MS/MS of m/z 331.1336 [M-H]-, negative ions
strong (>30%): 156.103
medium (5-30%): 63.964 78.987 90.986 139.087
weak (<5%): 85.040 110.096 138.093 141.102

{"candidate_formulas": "C14H24N2O5S (+0.9 ppm), C14H24F4O2S (-7.3 ppm), C18H24N2S2 (+8.4 ppm), C17H26ClFOS (+9.6 ppm); 58 CHNOPSFCl formulas within 10 ppm", "formula": "C14H24N2O5S", "fragments": "156.103 C8H14NO2-, 78.987 CH3O2S-, 63.964 O2S-", "groups": "carboxylic acid, sulfone, urea, piperidine", "smiles": "CN(C(=O)N1CCC(CCC(=O)O)CC1)C1CCS(=O)(=O)C1", "instrument": "Bruker timsTOF Pro 2", "collision_energy": "60 eV", "ccs": "172.3"}
